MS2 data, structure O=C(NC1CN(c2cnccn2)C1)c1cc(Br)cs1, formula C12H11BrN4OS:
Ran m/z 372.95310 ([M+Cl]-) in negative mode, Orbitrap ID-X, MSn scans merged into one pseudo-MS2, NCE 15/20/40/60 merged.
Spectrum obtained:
336.97575, 50; 160.90640, 100; 41.99841, 13
